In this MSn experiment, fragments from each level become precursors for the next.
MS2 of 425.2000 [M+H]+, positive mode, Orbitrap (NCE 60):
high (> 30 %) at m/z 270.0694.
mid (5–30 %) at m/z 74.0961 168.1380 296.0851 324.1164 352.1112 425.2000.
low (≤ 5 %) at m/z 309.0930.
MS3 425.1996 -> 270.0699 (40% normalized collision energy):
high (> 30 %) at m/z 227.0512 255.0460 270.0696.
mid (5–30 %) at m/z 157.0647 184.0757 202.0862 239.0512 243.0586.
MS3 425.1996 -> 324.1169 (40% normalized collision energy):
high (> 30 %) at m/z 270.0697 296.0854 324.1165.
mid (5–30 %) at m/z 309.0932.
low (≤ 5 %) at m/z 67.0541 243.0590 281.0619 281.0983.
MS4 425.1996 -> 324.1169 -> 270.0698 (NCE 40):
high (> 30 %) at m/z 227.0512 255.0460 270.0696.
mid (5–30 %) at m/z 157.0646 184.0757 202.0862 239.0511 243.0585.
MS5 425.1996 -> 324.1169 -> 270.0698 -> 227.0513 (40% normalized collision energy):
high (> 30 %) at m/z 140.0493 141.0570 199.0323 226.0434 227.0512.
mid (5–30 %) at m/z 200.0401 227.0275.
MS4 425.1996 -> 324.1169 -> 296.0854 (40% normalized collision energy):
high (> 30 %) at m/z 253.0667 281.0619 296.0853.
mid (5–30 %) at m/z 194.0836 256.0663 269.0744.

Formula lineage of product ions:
C23H29N4O2S+ -(C9H17NO)-> C14H12N3OS+
C23H29N4O2S+ -(C5H11NO)-> C18H18N3OS+ -(C4H6)-> C14H12N3OS+ -(C2H3O)-> C12H9N3S+
C23H29N4O2S+ -(C5H11NO)-> C18H18N3OS+ -(C2H4)-> C16H14N3OS+
Formula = C23H28N4O2S
Smiles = CCN(CC)C(=O)C1CCN(c2nc3ccc(-c4cccc(OC)c4)nc3s2)CC1
Name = N,N-DIETHYL-1-[5-(3-METHOXYPHENYL)-[1,3]THIAZOLO[5,4-B]PYRIDIN-2-YL]PIPERIDINE-4-CARBOXAMIDE
